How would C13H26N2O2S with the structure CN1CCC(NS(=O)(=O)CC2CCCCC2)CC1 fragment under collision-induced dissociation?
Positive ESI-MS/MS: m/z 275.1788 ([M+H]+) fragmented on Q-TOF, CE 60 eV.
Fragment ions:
67.0557[2] (C5H7+), 70.0661[24] (C4H8N+), 81.0590[11] (C5H7N+), 82.0666[49] (C5H8N+), 83.0739[10] (C5H9N+), 85.0768[6] (C4H9N2+), 94.0651[5] (C6H8N+), 96.0814[64] (C6H10N+), 97.0892[3] (C6H11N+), 98.0971[100] (C6H12N+), 115.1231[3] (C6H15N2+)
